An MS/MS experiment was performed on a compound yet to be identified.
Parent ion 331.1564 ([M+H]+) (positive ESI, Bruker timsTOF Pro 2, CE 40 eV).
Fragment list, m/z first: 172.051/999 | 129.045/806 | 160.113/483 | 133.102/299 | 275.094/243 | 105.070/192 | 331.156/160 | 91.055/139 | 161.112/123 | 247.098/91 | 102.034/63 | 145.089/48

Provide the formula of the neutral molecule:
C20H18N4O
Which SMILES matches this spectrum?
c1nc2ccccc2c2nc(=O)c(-c3ccc(C(C)(C)C)cc3)nn12
